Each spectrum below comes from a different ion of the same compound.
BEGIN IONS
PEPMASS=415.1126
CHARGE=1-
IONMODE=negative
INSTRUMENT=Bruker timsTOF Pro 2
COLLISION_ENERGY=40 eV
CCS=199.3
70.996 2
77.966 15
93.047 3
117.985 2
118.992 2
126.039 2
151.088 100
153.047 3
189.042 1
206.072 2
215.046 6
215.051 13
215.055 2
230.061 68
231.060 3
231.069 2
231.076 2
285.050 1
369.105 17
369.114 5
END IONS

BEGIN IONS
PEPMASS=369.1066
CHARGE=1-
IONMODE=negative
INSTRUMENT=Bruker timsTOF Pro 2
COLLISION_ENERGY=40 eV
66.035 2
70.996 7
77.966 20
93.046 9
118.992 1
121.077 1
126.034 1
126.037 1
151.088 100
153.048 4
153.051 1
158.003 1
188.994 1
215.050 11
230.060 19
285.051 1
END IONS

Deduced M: 370.1144 from 415.1126 as [M+HCOO]-; 370.1139 from 369.1066 as [M-H]-.
{"formula": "C15H22N4O3S2", "fragments": "from the [M-H]- precursor, 230.060 C8H12N3O3S-; 215.050 C8H11N2O3S-; 151.088 C8H11N2O-; 93.046 C5H5N2-; 77.966 NO2S-", "name": "N-[2-(2-ethyl-1,3-thiazol-4-yl)ethyl]-1-(oxan-4-yl)-1H-pyrazole-4-sulfonamide", "smiles": "CCc1nc(CCNS(=O)(=O)c2cnn(C3CCOCC3)c2)cs1"}
